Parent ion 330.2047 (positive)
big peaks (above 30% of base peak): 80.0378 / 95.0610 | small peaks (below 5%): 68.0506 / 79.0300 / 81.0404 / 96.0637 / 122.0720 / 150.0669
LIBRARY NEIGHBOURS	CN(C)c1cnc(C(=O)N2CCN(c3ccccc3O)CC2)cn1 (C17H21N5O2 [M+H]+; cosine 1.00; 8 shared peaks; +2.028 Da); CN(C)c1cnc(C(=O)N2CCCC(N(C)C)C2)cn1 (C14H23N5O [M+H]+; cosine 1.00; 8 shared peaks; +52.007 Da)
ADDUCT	[M+H]+
CANDIDATE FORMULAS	C16H23N7O (+3.1 ppm), C11H29FN5O3P (-5.4 ppm), C15H27N3O5 (+7.1 ppm), C15H30F3NOS (-7.9 ppm); 22 CHNOPSFCl formulas within 10 ppm
FORMULA	C16H23N7O
FRAGMENTS	150.0669 C7H8N3O+, 122.0720 C6H8N3+, 95.0610 C5H7N2+, 80.0378 C4H4N2+
SMILES	CCc1nc(C2CCN(C(=O)c3cnc(N(C)C)cn3)CC2)n[nH]1
NAME	5-[4-(5-ethyl-1H-1,2,4-triazol-3-yl)piperidine-1-carbonyl]-N,N-dimethylpyrazin-2-amine
INSTRUMENT	Bruker timsTOF Pro 2
COLLISION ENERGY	60 eV
CCS	182.2
